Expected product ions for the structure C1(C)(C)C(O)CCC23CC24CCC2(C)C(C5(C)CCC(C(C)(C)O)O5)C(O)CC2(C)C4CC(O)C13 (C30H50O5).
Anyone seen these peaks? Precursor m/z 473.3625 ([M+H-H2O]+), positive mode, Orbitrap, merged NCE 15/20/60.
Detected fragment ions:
(147.117 8)
(145.101 7)
(143.107 100)
(125.096 19)
(123.117 12)
(119.085 9)
(107.085 19)
(105.070 8)
(85.065 7)
(71.049 20)
(55.054 8)
